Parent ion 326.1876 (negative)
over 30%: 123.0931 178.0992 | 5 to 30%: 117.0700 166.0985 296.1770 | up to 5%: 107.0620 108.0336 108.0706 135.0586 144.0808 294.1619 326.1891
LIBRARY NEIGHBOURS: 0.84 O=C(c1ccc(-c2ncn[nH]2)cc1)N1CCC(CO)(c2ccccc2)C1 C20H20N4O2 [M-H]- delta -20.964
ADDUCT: [M-H]-
CANDIDATE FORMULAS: C19H25N3O2 (+0.6 ppm), C9H26FN9OS (-5.0 ppm), C12H30FN5S2 (+6.8 ppm), C17H24F3N3 (+8.1 ppm); 27 CHNOPSFCl formulas within 10 ppm
FORMULA: C19H25N3O2
FRAGMENTS: 296.1770 C18H22N3O-, 178.0992 C9H12N3O-, 123.0931 C7H11N2-
NEUTRAL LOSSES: CH2O (formaldehyde) to 296.1770
SMILES: CC(C)(C)c1n[nH]cc1C(=O)N1CCC(CO)(c2ccccc2)C1
INSTRUMENT: Bruker timsTOF Pro 2
COLLISION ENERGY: 40 eV
CCS: 183.3
